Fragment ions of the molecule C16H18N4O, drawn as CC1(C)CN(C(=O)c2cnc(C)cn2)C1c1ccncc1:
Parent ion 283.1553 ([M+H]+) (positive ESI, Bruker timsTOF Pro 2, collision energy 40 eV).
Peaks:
105.0455|100.0 [C6H5N2+],107.0611|75.6 [C6H7N2+],93.0581|64.7 [C6H7N+],147.0926|30.1 [C9H11N2+],80.0504|24.6 [C5H6N+],227.0935|24.1 [C12H11N4O+],162.1162|22.1 [C10H14N2+],118.0659|19.6 [C8H8N+],93.0454|19.5 [C5H5N2+],95.0611|16.8 [C5H7N2+],
133.0871|13.4
